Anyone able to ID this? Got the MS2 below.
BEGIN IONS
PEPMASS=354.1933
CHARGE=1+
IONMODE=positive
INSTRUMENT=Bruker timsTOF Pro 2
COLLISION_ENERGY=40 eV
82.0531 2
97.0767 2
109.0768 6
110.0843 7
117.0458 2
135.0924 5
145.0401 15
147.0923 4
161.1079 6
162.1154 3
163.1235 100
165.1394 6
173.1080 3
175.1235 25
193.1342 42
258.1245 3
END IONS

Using [M+H]+, the arithmetic 354.1933 - 1.0073 gives 353.1860 Da for M.
Tolerance 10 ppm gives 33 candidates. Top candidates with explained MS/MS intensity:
C16H24FN5O3 -0.8 ppm, 98%
C17H28N3O3P -2.3 ppm, 99%
C19H23N5O2 +2.4 ppm, 99%
C16H27N5O2S -7.1 ppm, 98%
Result: C19H23N5O2 (+2.4 ppm, RDBE 11). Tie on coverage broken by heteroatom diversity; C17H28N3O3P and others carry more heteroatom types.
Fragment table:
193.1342 C11H17N2O+, loss of C8H7N3O
175.1235 C11H15N2+, loss of C8H9N3O2
165.1394 C10H17N2+, loss of C9H7N3O2
163.1235 C10H15N2+, loss of C9H9N3O2
145.0401 C8H5N2O+, loss of C11H19N3O
110.0843 C6H10N2+, loss of C13H14N3O2
109.0768 C6H9N2+, loss of C13H15N3O2
Rough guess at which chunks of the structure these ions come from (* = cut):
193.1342 *C(c1nccn1CC)C1CCOCC1
145.0401 *C(=O)c1ccc2nccn2c1
110.0843 *C(*)c1nccn1CC
109.0768 *C(*)c1nccn1CC
The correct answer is N-[(1-ethyl-1H-imidazol-2-yl)(oxan-4-yl)methyl]imidazo[1,2-a]pyridine-6-carboxamide, C19H23N5O2, SMILES CCn1ccnc1C(NC(=O)c1ccc2nccn2c1)C1CCOCC1.
